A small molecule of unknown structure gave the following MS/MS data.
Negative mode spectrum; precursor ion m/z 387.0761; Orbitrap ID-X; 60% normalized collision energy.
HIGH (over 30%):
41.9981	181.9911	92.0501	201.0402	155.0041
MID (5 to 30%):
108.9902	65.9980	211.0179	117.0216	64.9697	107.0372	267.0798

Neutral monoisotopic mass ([M+Cl]-): 387.0761 - 34.9694 = 352.1067 Da
There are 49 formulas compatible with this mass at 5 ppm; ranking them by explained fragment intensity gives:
C14H19F3N2O3S -0.4 ppm, 100%
C12H16N8O3S +0.3 ppm, 93%
C11H18ClFN6O4 +1.4 ppm, 88%
The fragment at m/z 108.9902 argues against C12H16N8O3S, since only C14H19F3N2O3S gives a fit, namely C3F3O-.
Fragment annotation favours C14H19F3N2O3S, with a -0.4 ppm error and RDBE of 5.
Peak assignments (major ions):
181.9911 C7H4NO3S-, loss of C7H15ClF3N
108.9902 C3F3O-, loss of C11H19ClN2O2S
92.0501 C6H6N-, loss of C8H13ClF3NO3S
64.9697 HO2S-, loss of C14H18ClF3N2O
41.9981 CNO-, loss of C13H19ClF3NO2S; cyanate
Final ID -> CCCCN(C)S(=O)(=O)c1ccc(NC(=O)CC(F)(F)F)cc1 | C14H19F3N2O3S
